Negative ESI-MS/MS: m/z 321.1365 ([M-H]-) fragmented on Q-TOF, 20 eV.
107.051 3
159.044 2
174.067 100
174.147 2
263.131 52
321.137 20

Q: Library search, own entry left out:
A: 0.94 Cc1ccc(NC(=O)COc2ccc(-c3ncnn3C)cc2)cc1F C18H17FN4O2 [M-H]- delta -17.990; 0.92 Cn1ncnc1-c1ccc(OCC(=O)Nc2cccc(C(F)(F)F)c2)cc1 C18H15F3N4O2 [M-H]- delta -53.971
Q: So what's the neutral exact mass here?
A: 322.1430
Q: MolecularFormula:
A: C18H18N4O2
Q: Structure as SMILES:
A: Cc1cccc(NC(=O)COc2ccc(-c3ncnn3C)cc2)c1
Q: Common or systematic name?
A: 2-[4-(1-methyl-1H-1,2,4-triazol-5-yl)phenoxy]-N-(3-methylphenyl)acetamide
